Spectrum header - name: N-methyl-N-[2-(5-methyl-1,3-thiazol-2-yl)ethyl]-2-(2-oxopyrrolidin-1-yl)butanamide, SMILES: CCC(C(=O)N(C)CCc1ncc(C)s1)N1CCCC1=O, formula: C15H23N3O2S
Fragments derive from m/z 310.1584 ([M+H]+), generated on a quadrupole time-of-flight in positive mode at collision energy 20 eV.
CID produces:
126.0375 2
126.0918 100
154.0869 57
157.0802 5
310.1588 14
CCS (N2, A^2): 167.4
